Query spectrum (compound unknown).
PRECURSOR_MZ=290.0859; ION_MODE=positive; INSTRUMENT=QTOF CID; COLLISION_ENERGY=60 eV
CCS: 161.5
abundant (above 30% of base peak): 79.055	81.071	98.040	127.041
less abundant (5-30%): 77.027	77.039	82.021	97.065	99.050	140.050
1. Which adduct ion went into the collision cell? [M+H]+
2. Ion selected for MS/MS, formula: C12H17FNO4S+
3. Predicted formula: C12H16FNO4S
4. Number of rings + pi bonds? 5
5. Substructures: phenol, aniline nitrogen, sulfonamide, benzene ring, aryl fluoride
6. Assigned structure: O=S(=O)(CC1CCCCO1)Nc1cc(O)cc(F)c1
